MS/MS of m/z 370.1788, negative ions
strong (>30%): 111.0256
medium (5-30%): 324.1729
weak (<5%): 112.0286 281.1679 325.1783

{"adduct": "[M+HCOO]-", "candidate_formulas": "C16H24FN3O3 (+1.3 ppm), C19H23N3O2 (+4.8 ppm), C9H21F2N9O2 (+6.1 ppm), C12H20FN9O (+9.6 ppm); 27 CHNOPSFCl formulas within 10 ppm", "formula": "C16H24FN3O3", "fragments": "324.1729 C16H23FN3O3-, 281.1679 C15H22FN2O2-, 111.0256 C6H4FO-", "smiles": "c1cccc(OCC(NC(=O)C(C)NC(N)=O)C(C)(C)C)c1F", "instrument": "Bruker timsTOF Pro 2", "collision_energy": "20 eV", "ccs": "185.2"}
